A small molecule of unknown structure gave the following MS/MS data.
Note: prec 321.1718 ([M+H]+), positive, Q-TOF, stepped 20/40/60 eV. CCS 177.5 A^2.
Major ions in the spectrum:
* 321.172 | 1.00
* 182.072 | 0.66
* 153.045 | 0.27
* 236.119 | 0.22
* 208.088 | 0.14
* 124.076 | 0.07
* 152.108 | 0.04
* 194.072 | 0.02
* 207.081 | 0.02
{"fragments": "236.119 C15H14N3+, 182.072 C11H8N3+, 153.045 C10H5N2+", "formula": "C19H20N4O", "groups": "lactam, nitrile, benzene ring, pyridine, piperidine", "smiles": "N#Cc1cc(N2CCC(N3CCCC3=O)CC2)nc2ccccc12"}
